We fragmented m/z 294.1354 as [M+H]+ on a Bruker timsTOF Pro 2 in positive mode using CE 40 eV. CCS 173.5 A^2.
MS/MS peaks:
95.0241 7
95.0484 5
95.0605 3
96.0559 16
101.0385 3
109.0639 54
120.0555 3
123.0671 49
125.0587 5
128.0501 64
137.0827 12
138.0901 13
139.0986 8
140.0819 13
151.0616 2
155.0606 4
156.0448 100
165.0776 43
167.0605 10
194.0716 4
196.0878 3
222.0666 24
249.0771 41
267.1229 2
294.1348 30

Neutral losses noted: C2H7N (dimethylamine or ethylamine) to 249.0771
Best-fit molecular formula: C16H15N5O
SMILES: CN(C)c1ncncc1NC(=O)c1ccc2ncccc2c1
